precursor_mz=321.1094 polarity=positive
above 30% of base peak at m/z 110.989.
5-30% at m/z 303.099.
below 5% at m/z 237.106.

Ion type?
[M+H]+
Formula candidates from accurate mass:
C16H20N2OS2 (+1.3 ppm), C14H21ClO6 (-1.7 ppm), C13H13FN6O3 (-3.7 ppm), C14H25O2PS2 (-3.9 ppm), C10H22FO8P (-4.7 ppm); 36 CHNOPSFCl formulas within 5 ppm
State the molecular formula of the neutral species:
C16H20N2OS2
What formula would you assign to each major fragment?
303.099 C16H19N2S2+; 110.989 C5H3OS+
Mass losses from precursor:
H2O (water) to 303.099
Count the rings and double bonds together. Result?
8
Putative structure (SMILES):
c12nc(NC(=O)c3cccs3)sc1CC(C(C)(C)C)CC2
Instrument:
Orbitrap ID-X
Energy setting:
NCE 60
